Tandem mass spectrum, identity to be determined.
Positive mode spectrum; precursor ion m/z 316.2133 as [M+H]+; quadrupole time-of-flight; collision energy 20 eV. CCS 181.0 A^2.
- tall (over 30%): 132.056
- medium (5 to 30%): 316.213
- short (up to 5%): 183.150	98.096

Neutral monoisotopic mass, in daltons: 315.2059
Give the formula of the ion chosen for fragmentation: C17H26N5O+
The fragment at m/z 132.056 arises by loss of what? C10H20N2O
Formula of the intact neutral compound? C17H25N5O
Identify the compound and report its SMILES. CN(CC1CC1)CC1CN(Cc2cnc3cnccn23)CCO1
Which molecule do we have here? (cyclopropylmethyl)({[4-({imidazo[1,2-a]pyrazin-3-yl}methyl)morpholin-2-yl]methyl})methylamine
